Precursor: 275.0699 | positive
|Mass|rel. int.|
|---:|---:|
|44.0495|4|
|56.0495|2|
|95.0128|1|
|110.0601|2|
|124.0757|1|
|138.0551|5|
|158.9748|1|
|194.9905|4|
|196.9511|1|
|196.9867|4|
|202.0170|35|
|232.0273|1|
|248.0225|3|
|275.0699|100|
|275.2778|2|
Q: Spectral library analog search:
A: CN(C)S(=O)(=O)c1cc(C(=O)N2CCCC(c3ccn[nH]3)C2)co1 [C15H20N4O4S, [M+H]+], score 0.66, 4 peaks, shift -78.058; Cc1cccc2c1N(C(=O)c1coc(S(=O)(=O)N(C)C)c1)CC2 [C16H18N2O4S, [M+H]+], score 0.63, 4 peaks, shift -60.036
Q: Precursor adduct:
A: [M+H]+
Q: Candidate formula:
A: C10H14N2O5S
Q: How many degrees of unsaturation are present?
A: 5
Q: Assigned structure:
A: CN(C)S(=O)(=O)c1ccc(C(=O)N2CC(O)C2)o1
Q: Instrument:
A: Orbitrap ID-X
Q: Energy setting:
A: NCE 20%
